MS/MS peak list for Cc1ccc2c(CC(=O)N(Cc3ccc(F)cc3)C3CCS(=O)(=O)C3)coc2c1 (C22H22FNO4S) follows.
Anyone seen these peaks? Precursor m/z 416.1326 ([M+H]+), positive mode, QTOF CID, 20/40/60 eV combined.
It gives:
strong (>30%): 109.0460 [C7H6F+] 145.0656 253.1029
medium (5-30%): 115.0551 119.0862 173.0600 [C11H9O2+] 225.1075 244.0806 [C11H15FNO2S+]
